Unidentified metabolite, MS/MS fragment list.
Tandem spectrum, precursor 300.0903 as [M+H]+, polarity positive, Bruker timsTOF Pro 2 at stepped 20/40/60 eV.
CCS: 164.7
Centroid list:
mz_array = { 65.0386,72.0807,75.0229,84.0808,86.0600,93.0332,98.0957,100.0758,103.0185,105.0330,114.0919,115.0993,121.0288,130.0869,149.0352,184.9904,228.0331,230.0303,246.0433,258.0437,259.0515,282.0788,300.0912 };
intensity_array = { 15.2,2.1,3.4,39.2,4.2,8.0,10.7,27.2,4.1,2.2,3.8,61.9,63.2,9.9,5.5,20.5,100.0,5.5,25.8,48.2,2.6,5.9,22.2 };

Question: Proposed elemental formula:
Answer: C13H17NO5S
Question: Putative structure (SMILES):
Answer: CCC1CN(S(=O)(=O)c2cccc(C(=O)O)c2)CCO1
